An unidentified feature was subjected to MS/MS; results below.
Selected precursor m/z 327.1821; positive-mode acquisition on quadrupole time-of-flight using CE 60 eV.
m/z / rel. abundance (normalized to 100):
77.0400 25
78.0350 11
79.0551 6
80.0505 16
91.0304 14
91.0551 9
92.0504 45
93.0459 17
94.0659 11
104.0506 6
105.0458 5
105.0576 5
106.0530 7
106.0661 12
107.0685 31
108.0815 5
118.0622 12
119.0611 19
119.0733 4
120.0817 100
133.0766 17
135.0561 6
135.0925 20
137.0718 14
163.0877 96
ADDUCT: [M+H]+
FORMULA: C18H22N4O2
GROUPS: amide, aniline nitrogen, pyridine, morpholine
SMILES: c1cc(N2CCOCC2)cc(C(=O)NCCc2ccc(C)nc2)n1
